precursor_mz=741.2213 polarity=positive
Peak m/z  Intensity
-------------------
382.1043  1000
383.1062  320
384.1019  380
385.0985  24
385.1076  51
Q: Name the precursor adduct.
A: [2M+Na]+
Q: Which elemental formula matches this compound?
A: C17H18ClN5O2
Q: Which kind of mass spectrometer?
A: Bruker timsTOF Pro 2
Q: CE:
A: 60 eV
Q: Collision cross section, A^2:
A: 268.8
